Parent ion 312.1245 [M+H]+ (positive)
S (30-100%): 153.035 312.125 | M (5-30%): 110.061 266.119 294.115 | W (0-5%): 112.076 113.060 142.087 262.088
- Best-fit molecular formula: C15H18FNO5
- What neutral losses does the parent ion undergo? H2O (water) to 294.115, CH2O2 (formic acid (or H2O + CO)) to 266.119
- What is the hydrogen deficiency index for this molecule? 7
- Enter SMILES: O(C)c1cccc(C(=O)N2CCC(COC)(C(=O)O)C2)c1F
- Instrument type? Bruker timsTOF Pro 2
- Collision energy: 20 eV
- Collision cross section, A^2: 168.7
